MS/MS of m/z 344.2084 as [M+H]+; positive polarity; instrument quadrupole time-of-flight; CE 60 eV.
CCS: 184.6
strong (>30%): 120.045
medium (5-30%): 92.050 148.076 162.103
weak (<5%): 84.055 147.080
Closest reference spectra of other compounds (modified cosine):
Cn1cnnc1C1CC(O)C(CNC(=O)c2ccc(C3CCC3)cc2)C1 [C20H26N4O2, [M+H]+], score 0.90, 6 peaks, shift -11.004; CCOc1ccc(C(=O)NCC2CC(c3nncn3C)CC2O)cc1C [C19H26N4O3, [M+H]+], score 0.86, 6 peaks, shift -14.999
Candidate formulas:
C18H25N5O2 (+0.9 ppm), C10H29N7O4S (+2.8 ppm), C13H25F4N5O (+4.7 ppm), C15H31F2NO3S (+5.4 ppm); 28 CHNOPSFCl formulas within 10 ppm
Elemental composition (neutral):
C18H25N5O2
Ion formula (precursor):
C18H26N5O2+
The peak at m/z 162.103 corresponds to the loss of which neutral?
C9H14N2O2
Compound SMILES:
Cn1cnnc1C1CC(O)C(CNC(=O)c2cc[nH]c2C2CCC2)C1
